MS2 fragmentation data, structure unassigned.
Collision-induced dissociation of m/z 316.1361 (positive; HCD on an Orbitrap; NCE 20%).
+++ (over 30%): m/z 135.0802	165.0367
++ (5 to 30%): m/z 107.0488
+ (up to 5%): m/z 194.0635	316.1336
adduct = [M+H]+
formula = C18H21NO2S
smiles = CCOc1ccc(CNC(=O)c2cc3c(s2)CCCC3)cc1
